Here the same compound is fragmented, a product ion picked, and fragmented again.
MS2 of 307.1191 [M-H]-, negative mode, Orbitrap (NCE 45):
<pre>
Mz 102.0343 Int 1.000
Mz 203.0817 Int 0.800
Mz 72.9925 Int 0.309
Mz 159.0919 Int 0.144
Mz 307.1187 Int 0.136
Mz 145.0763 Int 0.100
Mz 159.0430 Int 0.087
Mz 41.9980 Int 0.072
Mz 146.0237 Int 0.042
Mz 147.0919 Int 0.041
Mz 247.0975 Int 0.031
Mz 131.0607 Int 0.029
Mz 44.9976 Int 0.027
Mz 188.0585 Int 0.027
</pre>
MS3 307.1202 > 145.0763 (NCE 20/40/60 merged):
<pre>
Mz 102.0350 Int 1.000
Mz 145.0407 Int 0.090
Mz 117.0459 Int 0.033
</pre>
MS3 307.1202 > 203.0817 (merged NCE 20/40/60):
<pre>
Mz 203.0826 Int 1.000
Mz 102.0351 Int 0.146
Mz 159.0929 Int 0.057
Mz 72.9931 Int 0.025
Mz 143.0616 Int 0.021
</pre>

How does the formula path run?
C17H15N4O2- -(C8H6N2O2)-> C9H9N2-
Chemical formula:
C17H16N4O2
Assigned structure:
CN(C)c1cccc(C(=O)Nc2cc(-c3cccnc3)no2)c1
What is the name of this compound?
3-(DIMETHYLAMINO)-N-[3-(PYRIDIN-3-YL)-1,2-OXAZOL-5-YL]BENZAMIDE
